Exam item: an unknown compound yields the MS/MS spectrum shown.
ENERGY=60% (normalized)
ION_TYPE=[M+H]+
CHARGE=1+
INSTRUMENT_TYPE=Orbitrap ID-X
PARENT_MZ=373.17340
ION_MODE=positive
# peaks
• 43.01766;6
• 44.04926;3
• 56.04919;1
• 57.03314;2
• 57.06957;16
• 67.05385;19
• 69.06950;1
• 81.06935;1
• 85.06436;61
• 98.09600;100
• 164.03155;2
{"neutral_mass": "372.1661", "precursor_ion": "C18H24F3N2O3+", "fragments": "98.09600 C6H12N+; 85.06436 C5H9O+; 67.05385 C5H7+", "diagnostic_ions": "57.06957 = butyl cation", "formula": "C18H23F3N2O3", "rdbe": "7", "groups": "amide, pyridine, piperidine, trifluoromethyl", "smiles": "O=C(C1CCCCO1)N1CCC(COc2cccc(C(F)(F)F)n2)CC1"}
